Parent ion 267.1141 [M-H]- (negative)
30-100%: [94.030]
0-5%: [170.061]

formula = C16H16N2O2
smiles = c1(Oc2ccncc2)cccc(C(=O)NCC2CC2)c1
name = N-(cyclopropylmethyl)-3-(pyridin-4-yloxy)benzamide
instrument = Bruker timsTOF Pro 2
collision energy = 40 eV
ccs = 171.0
